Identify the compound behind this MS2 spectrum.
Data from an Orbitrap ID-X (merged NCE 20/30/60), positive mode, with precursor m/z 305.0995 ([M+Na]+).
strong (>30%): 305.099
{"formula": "C14H18O6", "groups": "ester; methoxy; benzene ring", "smiles": "COCCOC(=O)c1ccccc1C(=O)OCCOC", "name": "BIS(2-METHOXYETHYL) PHTHALATE", "reported_from": "Lonicera japonica"}
